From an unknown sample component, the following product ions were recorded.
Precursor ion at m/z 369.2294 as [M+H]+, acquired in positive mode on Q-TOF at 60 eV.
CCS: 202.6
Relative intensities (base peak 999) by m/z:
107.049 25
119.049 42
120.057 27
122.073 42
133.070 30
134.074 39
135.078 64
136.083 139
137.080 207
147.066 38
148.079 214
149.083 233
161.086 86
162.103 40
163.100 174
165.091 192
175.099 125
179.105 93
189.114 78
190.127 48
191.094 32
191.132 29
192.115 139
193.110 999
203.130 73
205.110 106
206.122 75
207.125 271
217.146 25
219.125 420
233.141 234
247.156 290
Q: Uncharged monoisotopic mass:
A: 368.2212
Q: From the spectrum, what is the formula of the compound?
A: C21H28N4O2
Q: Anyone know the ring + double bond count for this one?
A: 10
Q: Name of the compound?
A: 4-{6-[4-(3,4-dimethylphenoxy)piperidin-1-yl]pyrimidin-4-yl}morpholine
Q: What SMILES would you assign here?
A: Cc1ccc(OC2CCN(c3cc(N4CCOCC4)ncn3)CC2)cc1C
